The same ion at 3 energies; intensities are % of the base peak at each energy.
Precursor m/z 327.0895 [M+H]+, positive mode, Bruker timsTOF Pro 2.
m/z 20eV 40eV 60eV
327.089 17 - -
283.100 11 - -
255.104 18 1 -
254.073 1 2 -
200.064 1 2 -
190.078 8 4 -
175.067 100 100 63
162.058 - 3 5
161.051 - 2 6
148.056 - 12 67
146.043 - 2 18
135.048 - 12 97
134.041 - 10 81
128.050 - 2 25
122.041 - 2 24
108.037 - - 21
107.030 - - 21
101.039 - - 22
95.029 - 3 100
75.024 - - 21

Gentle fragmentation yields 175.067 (C10H8FN2+) as the main ion, while stronger fragmentation makes 95.029 (C6H4F+) the main ion.
fragments	283.100 C15H12FN4O+; 175.067 C10H8FN2+; 95.029 C6H4F+
formula	C16H11FN4O3
smiles	O=c1oc(-c2ccco2)nn1Cc1ccn(-c2cccc(F)c2)n1
